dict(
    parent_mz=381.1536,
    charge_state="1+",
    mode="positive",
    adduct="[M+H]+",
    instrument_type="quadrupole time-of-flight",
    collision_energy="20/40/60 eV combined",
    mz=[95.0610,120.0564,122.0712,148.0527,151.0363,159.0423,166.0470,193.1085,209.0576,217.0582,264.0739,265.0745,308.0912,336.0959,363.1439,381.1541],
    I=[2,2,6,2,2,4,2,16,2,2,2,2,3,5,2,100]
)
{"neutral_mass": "380.1460", "precursor_ion": "C18H20F3N4O2+", "fragments": "336.0959 C16H13F3N3O2+, 193.1085 C9H13N4O+, 159.0423 C8H6F3+, 122.0712 C6H8N3+", "neutral_losses": "C2H7N (dimethylamine or ethylamine) to 336.0959", "formula": "C18H19F3N4O2", "rdbe": "10", "groups": "amide; aniline nitrogen; benzene ring; morpholine; trifluoromethyl", "name": "N-ethyl-6-{2-[3-(trifluoromethyl)phenyl]morpholin-4-yl}pyridazine-3-carboxamide", "smiles": "CCNC(=O)c1ccc(N2CCOC(c3cccc(C(F)(F)F)c3)C2)nn1"}
